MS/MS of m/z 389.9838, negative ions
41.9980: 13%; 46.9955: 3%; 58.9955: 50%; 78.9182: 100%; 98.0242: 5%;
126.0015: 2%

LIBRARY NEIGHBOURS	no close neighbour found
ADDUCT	[M-H]-
FORMULA	C14H18BrNO3S2
DIAGNOSTIC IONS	78.9182 = bromide; 41.9980 = cyanate
GROUPS	amide, alcohol, methoxy, thioether, benzene ring, aryl bromide
SMILES	COc1ccc(Br)c(C(=O)NCC2(O)CSCCSC2)c1
INSTRUMENT	Orbitrap ID-X
COLLISION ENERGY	NCE 60
